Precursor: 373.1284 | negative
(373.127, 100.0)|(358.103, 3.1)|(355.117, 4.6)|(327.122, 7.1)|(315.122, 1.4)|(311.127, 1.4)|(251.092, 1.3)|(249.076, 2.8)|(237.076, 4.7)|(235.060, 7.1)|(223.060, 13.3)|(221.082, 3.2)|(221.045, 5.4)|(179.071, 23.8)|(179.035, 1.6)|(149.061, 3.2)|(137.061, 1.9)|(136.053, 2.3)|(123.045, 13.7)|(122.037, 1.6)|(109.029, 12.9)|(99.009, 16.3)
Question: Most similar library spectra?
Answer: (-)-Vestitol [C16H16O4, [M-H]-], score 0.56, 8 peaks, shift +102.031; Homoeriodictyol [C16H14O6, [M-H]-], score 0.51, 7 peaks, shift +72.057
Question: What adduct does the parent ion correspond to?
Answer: [M-H]-
Question: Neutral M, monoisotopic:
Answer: 374.1366
Question: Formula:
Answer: C20H22O7
Question: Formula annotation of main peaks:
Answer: 327.122 C19H19O5-, 235.060 C12H11O5-, 223.060 C11H11O5-, 221.045 C11H9O5-, 179.071 C10H11O3-, 123.045 C7H7O2-, 109.029 C6H5O2-, 99.009 C4H3O3-
Question: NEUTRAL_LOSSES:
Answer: CH2O2 (formic acid (or H2O + CO)) to 327.122
Question: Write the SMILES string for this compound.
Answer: COc1cc(CC2COC(=O)C2(O)Cc2ccc(O)c(OC)c2)ccc1O
Question: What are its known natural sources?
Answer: Wikstroemia indica, Trachelospermum axillare, Bupleurum salicifolium, Trachelospermum asiaticum and others
Question: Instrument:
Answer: Orbitrap ID-X
Question: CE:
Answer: NCE 20
